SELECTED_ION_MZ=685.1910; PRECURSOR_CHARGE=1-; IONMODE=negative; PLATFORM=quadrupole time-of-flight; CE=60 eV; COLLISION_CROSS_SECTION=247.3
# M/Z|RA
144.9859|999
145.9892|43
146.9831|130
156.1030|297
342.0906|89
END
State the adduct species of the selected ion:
[2M-H]-
What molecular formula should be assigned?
C16H19ClFNO4
Annotated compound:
3-{1-[2-(2-chloro-4-fluorophenoxy)acetyl]piperidin-2-yl}propanoic acid
Identify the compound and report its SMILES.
O=C(O)CCC1CCCCN1C(=O)COc1ccc(F)cc1Cl
